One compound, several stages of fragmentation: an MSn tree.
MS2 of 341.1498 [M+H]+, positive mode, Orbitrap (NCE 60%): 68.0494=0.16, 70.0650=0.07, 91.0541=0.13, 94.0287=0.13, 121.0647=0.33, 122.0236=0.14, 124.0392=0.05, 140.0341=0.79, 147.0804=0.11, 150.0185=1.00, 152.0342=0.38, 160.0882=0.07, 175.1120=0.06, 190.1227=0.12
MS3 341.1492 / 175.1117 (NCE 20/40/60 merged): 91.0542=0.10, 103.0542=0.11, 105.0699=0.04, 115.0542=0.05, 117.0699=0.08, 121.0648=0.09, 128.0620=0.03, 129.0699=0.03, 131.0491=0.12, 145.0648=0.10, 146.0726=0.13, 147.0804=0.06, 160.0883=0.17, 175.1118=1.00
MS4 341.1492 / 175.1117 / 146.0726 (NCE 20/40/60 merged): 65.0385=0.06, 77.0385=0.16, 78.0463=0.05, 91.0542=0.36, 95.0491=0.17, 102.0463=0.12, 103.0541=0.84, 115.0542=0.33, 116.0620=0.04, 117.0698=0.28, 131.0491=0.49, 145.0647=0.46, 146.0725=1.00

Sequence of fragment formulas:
C19H21N2O4+, minus C7H6N2O3 gives C12H15O+, minus C2H5 gives C10H10O+
1. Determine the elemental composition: C19H20N2O4
2. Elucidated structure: COc1cccc(CC2CCCN2C(=O)c2cncc(C(=O)O)c2)c1
